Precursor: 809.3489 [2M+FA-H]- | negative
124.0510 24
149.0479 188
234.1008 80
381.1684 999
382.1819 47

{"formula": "C19H22N6O3", "precursor_ion": "C39H45N12O8-", "smiles": "CCc1cccc(NC(=O)N2CCOCC2c2noc(-c3cnn(C)c3)n2)c1", "instrument": "Bruker timsTOF Pro 2", "collision_energy": "20/40/60 eV combined", "ccs": "264.0"}
